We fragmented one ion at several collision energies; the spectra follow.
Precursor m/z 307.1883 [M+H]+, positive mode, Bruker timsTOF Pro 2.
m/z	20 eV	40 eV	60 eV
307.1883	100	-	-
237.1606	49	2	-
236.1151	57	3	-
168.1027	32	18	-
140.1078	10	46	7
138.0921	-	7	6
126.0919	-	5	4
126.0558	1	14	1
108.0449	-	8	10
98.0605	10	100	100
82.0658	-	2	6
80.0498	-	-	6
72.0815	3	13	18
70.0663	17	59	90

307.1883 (C14H23N6O2+) dominates at low energy and 98.0605 (C5H8NO+) at high energy.
- Propose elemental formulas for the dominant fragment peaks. 237.1606 C13H21N2O2+; 236.1151 C10H14N5O2+; 168.1027 C9H14NO2+; 140.1078 C8H14NO+; 126.0558 C6H8NO2+; 108.0449 C6H6NO+; 98.0605 C5H8NO+; 72.0815 C4H10N+
- MolecularFormula: C14H22N6O2
- Enter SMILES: CC(C)N1CC(C(=O)N2CCCC2c2nnn[nH]2)CCC1=O
- Name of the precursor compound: 1-(propan-2-yl)-5-[2-(1H-1,2,3,4-tetrazol-5-yl)pyrrolidine-1-carbonyl]piperidin-2-one
